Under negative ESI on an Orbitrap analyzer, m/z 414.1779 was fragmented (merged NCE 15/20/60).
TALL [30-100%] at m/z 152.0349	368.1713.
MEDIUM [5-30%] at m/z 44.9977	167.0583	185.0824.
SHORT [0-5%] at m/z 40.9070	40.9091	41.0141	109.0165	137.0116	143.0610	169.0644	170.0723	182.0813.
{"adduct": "[M+HCOO]-", "neutral_mass": "369.1801", "candidate_formulas": "C15H28FNO8 (-0.5 ppm), C11H27N7O5S (+0.7 ppm), C19H23N5O3 (-1.1 ppm); 26 CHNOPSFCl formulas within 5 ppm", "formula": "C19H23N5O3", "name": "trimetrexate", "smiles": "COc1cc(NCc2ccc3nc(N)nc(N)c3c2C)cc(OC)c1OC"}
